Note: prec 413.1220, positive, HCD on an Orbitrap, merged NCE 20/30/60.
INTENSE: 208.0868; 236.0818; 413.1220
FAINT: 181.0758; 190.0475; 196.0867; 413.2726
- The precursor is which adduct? [M+H]+
- Neutral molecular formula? C21H15F3N4O2
- What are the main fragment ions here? 236.0818 C14H10N3O+; 208.0868 C13H10N3+; 196.0867 C12H10N3+
- Structure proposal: O=C(Cn1c(-c2ccccn2)nc2ccccc21)Nc1ccc(OC(F)(F)F)cc1
